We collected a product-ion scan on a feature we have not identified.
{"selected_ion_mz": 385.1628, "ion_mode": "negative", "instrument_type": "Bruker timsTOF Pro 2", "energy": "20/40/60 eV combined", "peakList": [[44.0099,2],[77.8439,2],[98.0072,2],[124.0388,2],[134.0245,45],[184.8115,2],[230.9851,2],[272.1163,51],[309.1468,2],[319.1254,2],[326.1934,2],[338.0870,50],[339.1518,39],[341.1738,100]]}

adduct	[M+HCOO]-
formula	C17H20N6O2
smiles	CCCc1noc2ncc(C(=O)N3CCn4c(CC)nnc4C3)cc12
